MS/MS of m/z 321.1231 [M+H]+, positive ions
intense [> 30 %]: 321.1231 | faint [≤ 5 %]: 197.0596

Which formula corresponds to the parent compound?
C19H16N2O3
How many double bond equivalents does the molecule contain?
13
Functional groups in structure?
amide; methoxy; benzene ring; pyridine
Proposed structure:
COc1ccc(NC(=O)c2ccccc2Oc2ccccc2)cn1
Instrument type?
Orbitrap ID-X
Energy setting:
20% (normalized)
